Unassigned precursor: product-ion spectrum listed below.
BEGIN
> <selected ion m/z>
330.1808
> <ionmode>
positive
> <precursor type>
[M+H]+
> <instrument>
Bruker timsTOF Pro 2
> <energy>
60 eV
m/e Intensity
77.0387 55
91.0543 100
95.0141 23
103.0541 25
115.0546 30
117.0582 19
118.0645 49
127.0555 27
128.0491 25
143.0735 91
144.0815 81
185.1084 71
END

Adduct [M+H]+ -> M = 330.1808 - 1.0073 = 329.1735 Da
35 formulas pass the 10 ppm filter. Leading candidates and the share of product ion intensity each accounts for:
C18H23N3O3 -1.3 ppm, 100%
C11H20FN9O2 +3.4 ppm, 91%
C14H19N9O +6.9 ppm, 88%
C16H20FN7 -8.8 ppm, 96%
C19H21F2N3 +9.6 ppm, 88%
We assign C18H23N3O3, which fits the MS/MS peaks best (-1.3 ppm; RDBE = 9).
So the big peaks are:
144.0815 C10H10N+, loss of C8H14N2O3
143.0735 C10H9N+, loss of C8H15N2O3
115.0546 C9H7+, loss of C9H17N3O3
91.0543 C7H7+, loss of C11H17N3O3; benzyl/tropylium
77.0387 C6H5+, loss of C12H19N3O3; phenyl
We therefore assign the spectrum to COc1ccccc1COC1CCN(C(=O)c2cn[nH]c2C)CC1, a compound of formula C18H23N3O3.
